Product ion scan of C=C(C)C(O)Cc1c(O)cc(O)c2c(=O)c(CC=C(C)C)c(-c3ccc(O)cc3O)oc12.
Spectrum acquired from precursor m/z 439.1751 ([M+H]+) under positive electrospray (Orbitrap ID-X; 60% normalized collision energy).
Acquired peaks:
+++, >30% | 241.0496 [C14H9O4+] 253.0497 [C15H9O4+] 267.0652 [C16H11O4+] 295.0969 [C18H15O4+] 311.0553 [C17H11O6+]
++, 5-30% | 145.0284 147.0440 173.0235 191.0338 201.0548 203.0340 225.0549 [C14H9O3+] 253.0853 [C16H13O3+] 255.0651 [C15H11O4+] 277.0862 [C18H13O3+] 279.0657 [C17H11O4+] 283.0604 [C16H11O5+] 295.0600 [C17H11O5+] 332.0680 [C20H12O5+] 335.0550 [C19H11O6+]
